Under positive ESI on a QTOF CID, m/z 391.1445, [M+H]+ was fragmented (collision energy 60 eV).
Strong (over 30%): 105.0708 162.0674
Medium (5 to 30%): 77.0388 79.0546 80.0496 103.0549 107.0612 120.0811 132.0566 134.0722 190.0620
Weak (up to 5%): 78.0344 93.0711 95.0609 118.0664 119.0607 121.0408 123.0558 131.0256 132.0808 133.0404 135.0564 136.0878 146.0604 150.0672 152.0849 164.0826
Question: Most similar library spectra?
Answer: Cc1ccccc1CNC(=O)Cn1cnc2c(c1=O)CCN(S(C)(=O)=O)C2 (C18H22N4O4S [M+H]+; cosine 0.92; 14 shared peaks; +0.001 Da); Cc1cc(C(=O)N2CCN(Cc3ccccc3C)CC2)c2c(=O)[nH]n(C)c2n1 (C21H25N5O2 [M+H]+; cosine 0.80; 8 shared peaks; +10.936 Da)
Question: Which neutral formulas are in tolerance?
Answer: C18H22N4O4S (+2.7 ppm), C16H19FN8OS (-3.7 ppm), C16H32Cl2O4S (-6.7 ppm); 137 CHNOPSFCl formulas within 10 ppm
Question: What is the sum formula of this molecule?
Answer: C18H22N4O4S
Question: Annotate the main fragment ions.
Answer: 162.0674 C8H8N3O+, 107.0612 C6H7N2+, 105.0708 C8H9+, 79.0546 C6H7+, 77.0388 C6H5+
Question: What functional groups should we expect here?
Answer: amide, sulfonamide, benzene ring, pyrimidine
Question: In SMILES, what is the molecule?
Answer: Cc1ccc(CNC(=O)Cn2cnc3c(c2=O)CCN(S(C)(=O)=O)C3)cc1
